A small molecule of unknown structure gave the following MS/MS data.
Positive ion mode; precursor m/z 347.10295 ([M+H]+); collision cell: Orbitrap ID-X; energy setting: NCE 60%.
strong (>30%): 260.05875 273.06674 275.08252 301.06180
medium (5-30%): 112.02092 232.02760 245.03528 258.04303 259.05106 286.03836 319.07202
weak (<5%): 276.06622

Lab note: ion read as [M+H]+, so M = 347.10295 - 1.0073 = 346.0957 Da.
49 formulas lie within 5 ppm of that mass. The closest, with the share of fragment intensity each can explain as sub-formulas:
C20H14N2O4 +0.9 ppm, 98%
C13H14N8O2S -1.1 ppm, 100%
C15H17F3N2O2S -1.8 ppm, 100%
C10H12F2N8O4 +2.1 ppm, 100%
Fragment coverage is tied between C15H17F3N2O2S and C13H14N8O2S; the assignment is C15H17F3N2O2S (-1.8 ppm, RDBE 7).
Going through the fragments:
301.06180 C13H12F3N2OS+, loss of ethanol (C2H6O)
286.03836 C12H9F3N2OS+, loss of C3H9O
275.08252 C12H14F3N2S+, loss of C3H4O2
273.06674 C12H12F3N2S+, loss of C3H6O2
260.05875 C11H11F3N2S+, loss of C4H7O2
259.05106 C11H10F3N2S+, loss of C4H8O2
258.04303 C11H9F3N2S+, loss of C4H9O2
245.03528 C10H8F3N2S+, loss of C5H10O2
232.02760 C9H7F3N2S+, loss of C6H11O2
Structure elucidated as CCOC(=O)c1sc2nc(C(C)(C)C)cc(C(F)(F)F)c2c1N; its formula is C15H17F3N2O2S.
